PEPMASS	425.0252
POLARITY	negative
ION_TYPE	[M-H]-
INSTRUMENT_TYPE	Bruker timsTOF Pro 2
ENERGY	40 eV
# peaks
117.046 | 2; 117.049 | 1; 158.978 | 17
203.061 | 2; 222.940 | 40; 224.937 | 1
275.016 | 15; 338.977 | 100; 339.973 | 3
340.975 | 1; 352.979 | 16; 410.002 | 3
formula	C17H16Cl2N4O3S
smiles	c1(Cl)cc(S(=O)(=O)Nc2ccc(-c3nnc(N(C)C)o3)cc2)cc(Cl)c1C
